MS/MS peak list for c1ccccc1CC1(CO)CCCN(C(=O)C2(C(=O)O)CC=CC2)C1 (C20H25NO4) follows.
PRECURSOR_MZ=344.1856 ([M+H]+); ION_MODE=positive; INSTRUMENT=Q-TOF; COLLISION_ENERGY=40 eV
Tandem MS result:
strong (>30%): 91.055 [C7H7+] 111.045 [C6H7O2+] 117.071 [C9H9+] 129.071 [C10H9+] 143.086 [C11H11+] 186.128 [C13H16N+] 188.144 [C13H18N+] 206.154 [C13H20NO+] 214.124 [C14H16NO+] 232.133 [C14H18NO2+]
medium (5-30%): 83.050 [C5H7O+] 93.034 [C6H5O+] 96.082 [C6H10N+] 105.071 [C8H9+] 169.102 [C13H13+] 171.117 [C13H15+]
CCS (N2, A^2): 177.1
